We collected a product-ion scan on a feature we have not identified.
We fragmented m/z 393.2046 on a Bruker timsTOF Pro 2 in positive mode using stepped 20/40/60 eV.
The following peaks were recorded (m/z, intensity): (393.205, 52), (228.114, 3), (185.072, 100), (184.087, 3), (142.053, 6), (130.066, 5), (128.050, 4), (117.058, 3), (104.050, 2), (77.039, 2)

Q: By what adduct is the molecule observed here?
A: [M+H]+
Q: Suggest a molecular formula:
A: C21H24N6O2
Q: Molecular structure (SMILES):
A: c1ccccc1-n1cc(C)c(C(=O)N2CCN(c3nc(C)cc(OC)n3)CC2)n1
